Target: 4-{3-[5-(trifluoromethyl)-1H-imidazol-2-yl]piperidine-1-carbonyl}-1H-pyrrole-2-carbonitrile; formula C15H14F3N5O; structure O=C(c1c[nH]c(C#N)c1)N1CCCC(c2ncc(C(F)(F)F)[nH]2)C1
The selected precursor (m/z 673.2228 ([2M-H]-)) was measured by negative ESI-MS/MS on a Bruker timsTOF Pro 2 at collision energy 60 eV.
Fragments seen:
strong (>30%): 218.0910 296.0958 316.1020
CCS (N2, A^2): 257.1
